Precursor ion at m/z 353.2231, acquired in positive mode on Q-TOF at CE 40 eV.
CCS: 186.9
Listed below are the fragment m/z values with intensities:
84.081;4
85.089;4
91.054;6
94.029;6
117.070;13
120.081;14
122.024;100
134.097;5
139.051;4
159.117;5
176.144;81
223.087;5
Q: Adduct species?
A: [M+H]+
Q: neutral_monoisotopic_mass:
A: 352.2151
Q: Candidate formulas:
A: C22H28N2O2 (+2.1 ppm), C20H33O3P (-2.6 ppm), C15H25FN8O (+6.5 ppm), C18H24N8 (+9.7 ppm); 31 CHNOPSFCl formulas within 10 ppm
Q: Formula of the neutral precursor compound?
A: C22H28N2O2
Q: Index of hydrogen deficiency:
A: 10
Q: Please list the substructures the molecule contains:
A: amide; benzene ring; pyridine
Q: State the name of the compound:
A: N-(1-benzyl-2,2-dimethylcyclopropyl)-1-tert-butyl-2-oxo-1,2-dihydropyridine-3-carboxamide
Q: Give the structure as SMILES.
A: CC(C)(C)n1cccc(C(=O)NC2(Cc3ccccc3)CC2(C)C)c1=O
